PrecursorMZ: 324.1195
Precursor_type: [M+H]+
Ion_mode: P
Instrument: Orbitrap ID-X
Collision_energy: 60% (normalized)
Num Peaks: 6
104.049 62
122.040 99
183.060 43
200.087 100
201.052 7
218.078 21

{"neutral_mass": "323.1122", "precursor_ion": "C20H16F2NO+", "formula": "C20H15F2NO", "smiles": "NC(=O)C(c1ccccc1)(c1ccc(F)cc1)c1ccc(F)cc1", "name": "Senicapoc"}
